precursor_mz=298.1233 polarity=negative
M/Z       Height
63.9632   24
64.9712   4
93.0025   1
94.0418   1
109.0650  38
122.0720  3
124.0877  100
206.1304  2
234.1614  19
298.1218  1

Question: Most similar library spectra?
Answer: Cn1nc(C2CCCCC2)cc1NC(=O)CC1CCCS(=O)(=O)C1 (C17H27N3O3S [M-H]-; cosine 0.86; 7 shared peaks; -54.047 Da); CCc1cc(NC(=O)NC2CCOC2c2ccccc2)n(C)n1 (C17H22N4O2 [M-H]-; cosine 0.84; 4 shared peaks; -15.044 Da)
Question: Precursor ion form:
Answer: [M-H]-
Question: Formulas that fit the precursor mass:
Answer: C13H21N3O3S (+0.7 ppm), C11H26NO4PS (-4.8 ppm), C10H20ClF2N5O (-6.2 ppm); 32 CHNOPSFCl formulas within 10 ppm
Question: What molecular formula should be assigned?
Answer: C13H21N3O3S
Question: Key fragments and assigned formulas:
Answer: 234.1614 C13H20N3O-; 124.0877 C6H10N3-; 109.0650 C7H9O-; 64.9712 HO2S-; 63.9632 O2S-
Question: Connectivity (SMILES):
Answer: CCc1cc(NC(=O)CC2CCCS(=O)(=O)C2)n(C)n1
Question: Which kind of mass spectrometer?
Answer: Bruker timsTOF Pro 2
Question: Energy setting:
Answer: 40 eV
Question: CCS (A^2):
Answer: 175.6
